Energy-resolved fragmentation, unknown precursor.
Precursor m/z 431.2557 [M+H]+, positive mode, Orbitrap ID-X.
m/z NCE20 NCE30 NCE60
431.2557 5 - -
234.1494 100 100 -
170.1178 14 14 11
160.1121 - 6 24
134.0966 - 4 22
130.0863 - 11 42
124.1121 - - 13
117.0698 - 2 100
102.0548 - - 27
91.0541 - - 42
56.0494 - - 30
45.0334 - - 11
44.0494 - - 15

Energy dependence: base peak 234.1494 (C14H20NO2+) at low CE -> 117.0698 (C9H9+) at high CE.
FRAGMENTS: 234.1494 C14H20NO2+, 170.1178 C9H16NO2+, 160.1121 C11H14N+, 134.0966 C9H12N+, 130.0863 C6H12NO2+, 124.1121 C8H14N+, 117.0698 C9H9+, 102.0548 C4H8NO2+
FORMULA: C24H34N2O5
CLASS: Organic acids and derivatives > Carboxylic acids and derivatives > Amino acids, peptides, and analogues
SMILES: CCOC(=O)C(CCc1ccccc1)NC(C)C(=O)N1C(C(=O)O)CC2CCCCC21
NAME: trandolapril
